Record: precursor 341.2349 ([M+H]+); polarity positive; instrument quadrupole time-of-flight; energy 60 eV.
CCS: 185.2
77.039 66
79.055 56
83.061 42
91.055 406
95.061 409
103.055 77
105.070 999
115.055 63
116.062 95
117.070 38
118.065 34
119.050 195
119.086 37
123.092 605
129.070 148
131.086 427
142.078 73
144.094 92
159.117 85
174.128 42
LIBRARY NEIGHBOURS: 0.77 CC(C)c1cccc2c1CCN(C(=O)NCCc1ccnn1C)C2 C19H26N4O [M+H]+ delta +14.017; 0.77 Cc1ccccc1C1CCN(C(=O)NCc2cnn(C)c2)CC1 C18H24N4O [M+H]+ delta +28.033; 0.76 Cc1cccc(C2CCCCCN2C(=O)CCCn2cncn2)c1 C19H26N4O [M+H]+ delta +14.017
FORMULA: C20H28N4O
DIAGNOSTIC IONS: 91.055 = benzyl/tropylium, 77.039 = phenyl
SMILES: Cc1ccc(C2CCCCN2C(=O)NC(C)Cc2cc(C)[nH]n2)cc1
NAME: N-[1-(5-methyl-1H-pyrazol-3-yl)propan-2-yl]-2-(4-methylphenyl)piperidine-1-carboxamide
